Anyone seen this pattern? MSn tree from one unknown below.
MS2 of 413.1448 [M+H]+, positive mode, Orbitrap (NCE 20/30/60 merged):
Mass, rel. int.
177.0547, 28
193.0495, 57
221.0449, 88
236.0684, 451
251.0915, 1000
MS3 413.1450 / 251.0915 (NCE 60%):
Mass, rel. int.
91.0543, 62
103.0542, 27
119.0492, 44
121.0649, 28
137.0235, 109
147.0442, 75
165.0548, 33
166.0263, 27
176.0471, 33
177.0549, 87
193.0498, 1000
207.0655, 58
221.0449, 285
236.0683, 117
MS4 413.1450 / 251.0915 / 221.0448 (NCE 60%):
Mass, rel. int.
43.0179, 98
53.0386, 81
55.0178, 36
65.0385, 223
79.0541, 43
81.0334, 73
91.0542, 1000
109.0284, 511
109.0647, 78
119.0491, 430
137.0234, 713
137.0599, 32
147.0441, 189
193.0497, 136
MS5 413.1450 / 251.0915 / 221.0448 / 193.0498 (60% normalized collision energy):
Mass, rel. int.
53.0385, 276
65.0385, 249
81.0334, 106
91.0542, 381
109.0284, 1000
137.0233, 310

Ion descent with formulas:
C19H25O10+, minus C6H10O5 gives C13H15O5+, minus C2H6 gives C11H9O5+, minus CO gives C10H9O4+
1. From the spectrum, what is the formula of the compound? C19H24O10
2. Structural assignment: COc1cc(C)c2c(OC)c(C)c(=O)oc2c1OC1OC(CO)C(O)C(O)C1O
